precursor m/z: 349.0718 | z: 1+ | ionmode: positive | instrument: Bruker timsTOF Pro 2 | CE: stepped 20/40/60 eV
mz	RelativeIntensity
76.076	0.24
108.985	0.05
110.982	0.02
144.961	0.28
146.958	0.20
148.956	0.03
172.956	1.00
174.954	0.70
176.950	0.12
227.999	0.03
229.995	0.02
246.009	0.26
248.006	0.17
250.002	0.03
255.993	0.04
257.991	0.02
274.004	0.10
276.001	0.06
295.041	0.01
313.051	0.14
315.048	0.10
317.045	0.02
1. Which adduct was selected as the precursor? [M+H]+
2. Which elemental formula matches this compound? C14H18Cl2N2O4
3. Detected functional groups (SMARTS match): amide, alcohol, benzene ring, aryl chloride
4. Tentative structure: CC(CO)NC(=O)C(NC(=O)c1cc(Cl)ccc1Cl)C(C)O
